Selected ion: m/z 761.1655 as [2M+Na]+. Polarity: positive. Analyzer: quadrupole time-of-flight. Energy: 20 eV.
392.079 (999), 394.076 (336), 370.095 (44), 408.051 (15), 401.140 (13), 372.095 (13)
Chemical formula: C19H16ClN3O3. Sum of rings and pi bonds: 13.
